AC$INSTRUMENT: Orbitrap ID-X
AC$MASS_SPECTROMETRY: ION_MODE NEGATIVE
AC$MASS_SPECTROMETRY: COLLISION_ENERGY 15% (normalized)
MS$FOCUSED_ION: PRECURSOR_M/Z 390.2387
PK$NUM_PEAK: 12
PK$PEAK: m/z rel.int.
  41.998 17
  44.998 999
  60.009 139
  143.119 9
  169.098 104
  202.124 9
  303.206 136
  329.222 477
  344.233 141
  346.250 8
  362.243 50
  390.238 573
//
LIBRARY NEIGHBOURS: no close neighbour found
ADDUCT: [M-H]-
NEUTRAL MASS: 391.2471
FORMULA: C21H33N3O4
SMILES: CNC(=O)C(NC(=O)C(CCCc1ccccc1)C(C)N(O)C=O)C(C)(C)C
